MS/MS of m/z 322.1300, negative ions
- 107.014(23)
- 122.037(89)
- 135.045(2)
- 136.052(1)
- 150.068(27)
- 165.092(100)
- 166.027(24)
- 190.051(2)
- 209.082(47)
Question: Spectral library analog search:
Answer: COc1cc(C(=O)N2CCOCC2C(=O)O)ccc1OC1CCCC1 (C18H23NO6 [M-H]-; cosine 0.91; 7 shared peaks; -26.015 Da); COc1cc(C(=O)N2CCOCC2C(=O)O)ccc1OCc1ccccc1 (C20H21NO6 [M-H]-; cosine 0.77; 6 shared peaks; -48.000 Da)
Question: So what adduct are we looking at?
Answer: [M-H]-
Question: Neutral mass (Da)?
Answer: 323.1369
Question: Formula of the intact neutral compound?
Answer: C16H21NO6
Question: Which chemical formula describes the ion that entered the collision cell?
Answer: C16H20NO6-
Question: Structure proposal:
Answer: C(=O)(O)C1COCCN1C(=O)c1ccc(OC(C)C)c(OC)c1
Question: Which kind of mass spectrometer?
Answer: Bruker timsTOF Pro 2
Question: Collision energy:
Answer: 40 eV
Question: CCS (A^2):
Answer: 248.9
